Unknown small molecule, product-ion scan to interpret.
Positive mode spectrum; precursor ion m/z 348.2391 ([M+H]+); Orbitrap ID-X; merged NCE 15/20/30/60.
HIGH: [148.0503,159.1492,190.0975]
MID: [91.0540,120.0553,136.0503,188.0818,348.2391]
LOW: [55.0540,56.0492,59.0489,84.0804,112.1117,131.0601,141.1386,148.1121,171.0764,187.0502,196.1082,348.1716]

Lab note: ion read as [M+H]+, so M = 348.2391 - 1.0073 = 347.2318 Da.
My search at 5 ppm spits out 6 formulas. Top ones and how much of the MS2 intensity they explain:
C18H29N5O2 -0.9 ppm, 97%
C13H30ClN9 +1.6 ppm, 73%
C15H30FN5O3 -4.2 ppm, 20%
For C18H29N5O2, m/z 159.1492 corresponds to C8H19N2O+; C13H30ClN9 offers no such fragment.
Since C18H29N5O2 explains more fragment intensity than any rival, it was chosen (-0.9 ppm, RDBE 7).
The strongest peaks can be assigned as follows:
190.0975 C10H12N3O+, loss of C8H18N2O
188.0818 C10H10N3O+, loss of C8H20N2O
159.1492 C8H19N2O+, loss of C10H11N3O
148.0503 C7H6N3O+, loss of C11H24N2O
141.1386 C8H17N2+, loss of C10H13N3O2
136.0503 C6H6N3O+, loss of C12H24N2O
131.0601 C8H7N2+, loss of C10H23N3O2
120.0553 C6H6N3+, loss of C12H24N2O2
55.0540 C4H7+, loss of C14H23N5O2
Fragmentation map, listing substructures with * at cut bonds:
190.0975 *C(=O)Nc1cccnc1N1CCCC1
188.0818 *C(=O)Nc1cccnc1N1CCCC1
159.1492 *N1CCN(CC(C)(C)O)CC1
141.1386 *N1CCN(CC(*)(C)C)CC1
Annotation: CC(C)(O)CN1CCN(C(=O)Nc2cccnc2N2CCCC2)CC1, C18H29N5O2
